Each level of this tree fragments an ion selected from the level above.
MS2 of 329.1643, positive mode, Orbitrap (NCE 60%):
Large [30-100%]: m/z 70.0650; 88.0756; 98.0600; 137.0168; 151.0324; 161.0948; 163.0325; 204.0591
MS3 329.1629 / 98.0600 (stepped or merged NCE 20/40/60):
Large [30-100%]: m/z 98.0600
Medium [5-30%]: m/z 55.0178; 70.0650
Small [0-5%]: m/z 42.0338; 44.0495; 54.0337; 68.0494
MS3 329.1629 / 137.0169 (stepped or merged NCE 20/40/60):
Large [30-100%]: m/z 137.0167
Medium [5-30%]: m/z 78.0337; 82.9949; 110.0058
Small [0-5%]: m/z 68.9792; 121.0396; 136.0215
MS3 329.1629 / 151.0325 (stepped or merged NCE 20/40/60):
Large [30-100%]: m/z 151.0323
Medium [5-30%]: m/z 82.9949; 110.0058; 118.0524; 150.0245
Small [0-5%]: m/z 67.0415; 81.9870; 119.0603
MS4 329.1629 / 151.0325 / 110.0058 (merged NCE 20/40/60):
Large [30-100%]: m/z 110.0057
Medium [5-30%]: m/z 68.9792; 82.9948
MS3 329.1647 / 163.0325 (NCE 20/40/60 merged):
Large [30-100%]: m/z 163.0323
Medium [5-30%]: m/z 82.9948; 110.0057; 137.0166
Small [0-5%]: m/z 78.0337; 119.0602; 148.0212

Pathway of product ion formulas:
C14H25N4O3S+, minus C9H17N3O2S gives C5H8NO+
C14H25N4O3S+, minus C8H20N2O3 gives C6H5N2S+
C14H25N4O3S+, minus C7H18N2O3 gives C7H7N2S+, minus C2H3N gives C5H4NS+
C14H25N4O3S+, minus C6H18N2O3 gives C8H7N2S+
Question: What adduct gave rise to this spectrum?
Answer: [M+H]+
Question: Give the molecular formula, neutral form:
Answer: C14H24N4O3S
Question: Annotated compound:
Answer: 4-[4-(2-hydroxyethyl)-1-piperazinyl]-N-isopropyl-3-pyridinesulfonamide
Question: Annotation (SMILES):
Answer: CC(C)NS(=O)(=O)c1cnccc1N1CCN(CCO)CC1
